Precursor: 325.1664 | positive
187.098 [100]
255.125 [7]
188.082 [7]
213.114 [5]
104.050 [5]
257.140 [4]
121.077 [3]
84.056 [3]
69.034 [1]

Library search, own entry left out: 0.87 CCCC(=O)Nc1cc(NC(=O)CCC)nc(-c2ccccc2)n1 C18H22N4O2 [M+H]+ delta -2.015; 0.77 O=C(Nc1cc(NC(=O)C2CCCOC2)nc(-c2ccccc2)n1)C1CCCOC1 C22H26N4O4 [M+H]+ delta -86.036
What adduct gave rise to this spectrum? [M+H]+
Which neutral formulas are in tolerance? C10H22ClFN8O (+0.6 ppm), C18H20N4O2 (+1.5 ppm), C16H30Cl2O2 (-9.8 ppm), C14H16N10 (+9.8 ppm), C18H25FO2S (+9.9 ppm); 35 CHNOPSFCl formulas within 10 ppm
From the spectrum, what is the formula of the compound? C18H20N4O2
Key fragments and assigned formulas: 257.140 C14H17N4O+, 255.125 C14H15N4O+, 213.114 C12H13N4+, 188.082 C10H10N3O+, 121.077 C7H9N2+, 104.050 C7H6N+
What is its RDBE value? 11
2D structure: N#CC1(c2nc(-c3cccnc3OC3CCCC3)no2)CCCC1
MS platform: Bruker timsTOF Pro 2
Energy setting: 40 eV
Collision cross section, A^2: 186.1
